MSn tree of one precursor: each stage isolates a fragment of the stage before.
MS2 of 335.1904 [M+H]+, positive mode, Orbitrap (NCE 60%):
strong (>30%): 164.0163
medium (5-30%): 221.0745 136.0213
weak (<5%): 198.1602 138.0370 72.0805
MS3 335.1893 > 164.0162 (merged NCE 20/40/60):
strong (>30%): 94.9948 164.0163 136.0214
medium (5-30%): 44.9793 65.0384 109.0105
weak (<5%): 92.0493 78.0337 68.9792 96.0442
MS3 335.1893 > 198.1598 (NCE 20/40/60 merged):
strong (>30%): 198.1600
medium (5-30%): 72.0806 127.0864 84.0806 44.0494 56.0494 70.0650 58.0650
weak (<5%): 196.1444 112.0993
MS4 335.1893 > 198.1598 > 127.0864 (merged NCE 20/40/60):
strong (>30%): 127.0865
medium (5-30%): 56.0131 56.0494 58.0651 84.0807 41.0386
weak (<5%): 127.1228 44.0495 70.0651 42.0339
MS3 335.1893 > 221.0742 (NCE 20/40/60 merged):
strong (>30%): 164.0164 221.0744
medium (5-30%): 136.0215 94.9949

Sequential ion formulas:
C17H27N4OS+ -(C9H21N3)-> C8H6NOS+
C17H27N4OS+ -(C7H7NS)-> C10H20N3O+ -(C4H9N)-> C6H11N2O+
C17H27N4OS+ -(C6H14N2)-> C11H13N2OS+
FORMULA	C17H26N4OS
SMILES	CCN1CCN(CCCNC(=O)c2cc3sccc3n2C)CC1
